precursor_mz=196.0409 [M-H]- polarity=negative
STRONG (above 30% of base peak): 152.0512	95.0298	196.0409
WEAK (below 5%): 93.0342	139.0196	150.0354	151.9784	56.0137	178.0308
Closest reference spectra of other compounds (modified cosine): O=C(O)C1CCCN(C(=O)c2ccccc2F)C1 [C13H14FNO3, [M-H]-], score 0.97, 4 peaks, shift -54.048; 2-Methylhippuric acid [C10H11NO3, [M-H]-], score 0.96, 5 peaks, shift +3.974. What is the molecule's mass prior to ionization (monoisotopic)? 197.0488. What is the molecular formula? C9H8FNO3. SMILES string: O=C(O)CNC(=O)c1ccc(F)cc1. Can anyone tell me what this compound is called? p-Fluorohippuric acid. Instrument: Orbitrap ID-X. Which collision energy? NCE 20.
